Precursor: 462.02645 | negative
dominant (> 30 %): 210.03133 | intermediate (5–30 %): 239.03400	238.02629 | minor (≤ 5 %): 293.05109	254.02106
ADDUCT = [M-H]-
FORMULA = C21H12F3NO6S
PRECURSOR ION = C21H11F3NO6S-
RDBE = 15
CLASS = Anthracenes / Anthraquinones
SMILES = O=C1c2ccccc2C(=O)c2c1cc(S(=O)(=O)Nc1ccc(C(F)(F)F)cc1)c(O)c2O
INSTRUMENT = Orbitrap ID-X
COLLISION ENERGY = NCE 60%
